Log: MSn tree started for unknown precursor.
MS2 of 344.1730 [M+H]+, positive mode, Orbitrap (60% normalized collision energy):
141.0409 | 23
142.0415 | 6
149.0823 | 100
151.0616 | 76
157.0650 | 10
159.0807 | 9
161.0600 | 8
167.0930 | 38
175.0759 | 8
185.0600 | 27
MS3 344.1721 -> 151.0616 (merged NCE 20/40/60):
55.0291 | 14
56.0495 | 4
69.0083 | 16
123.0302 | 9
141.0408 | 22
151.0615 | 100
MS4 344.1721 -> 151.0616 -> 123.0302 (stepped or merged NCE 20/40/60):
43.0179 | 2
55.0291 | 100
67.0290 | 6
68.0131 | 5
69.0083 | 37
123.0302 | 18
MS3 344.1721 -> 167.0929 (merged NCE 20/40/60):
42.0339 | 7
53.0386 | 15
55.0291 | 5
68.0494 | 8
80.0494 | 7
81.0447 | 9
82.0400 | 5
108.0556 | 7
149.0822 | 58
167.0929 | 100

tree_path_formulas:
C17H22N5O3+ -(C11H15NO2)-> C6H7N4O+ -(C2H4)-> C4H3N4O+
1. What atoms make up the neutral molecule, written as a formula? C17H21N5O3
2. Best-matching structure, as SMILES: COc1ccc(C2C(C(N)=O)=C(C)Nc3nc(CCCO)nn32)cc1
